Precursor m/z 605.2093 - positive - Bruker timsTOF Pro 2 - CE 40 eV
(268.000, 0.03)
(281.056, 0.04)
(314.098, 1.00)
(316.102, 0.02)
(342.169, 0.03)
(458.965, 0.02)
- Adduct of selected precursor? [2M+Na]+
- Elemental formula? C15H17NO5
- Ion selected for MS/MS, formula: C30H34N2NaO10+
- Deduced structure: O=C(O)C1CN(C(=O)Cc2ccc3c(c2)CCO3)CCO1
